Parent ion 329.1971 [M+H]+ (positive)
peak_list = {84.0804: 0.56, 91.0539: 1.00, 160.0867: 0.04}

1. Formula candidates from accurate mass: C18H24N4O2 (-0.3 ppm), C11H24N10S (-2.4 ppm), C13H27F3N4S (-3.1 ppm), C17H28O6 (+3.8 ppm); 16 CHNOPSFCl formulas within 5 ppm
2. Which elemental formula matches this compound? C18H24N4O2
3. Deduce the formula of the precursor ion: C18H25N4O2+
4. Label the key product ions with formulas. 160.0867 C9H10N3+; 91.0539 C7H7+; 84.0804 C5H10N+
5. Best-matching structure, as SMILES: COCCC(=O)N1CCCCC1c1nncn1Cc1ccccc1
6. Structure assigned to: 1-[2-(4-BENZYL-4H-1,2,4-TRIAZOL-3-YL)PIPERIDIN-1-YL]-3-METHOXYPROPAN-1-ONE
7. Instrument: Orbitrap ID-X
8. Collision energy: 60% (normalized)
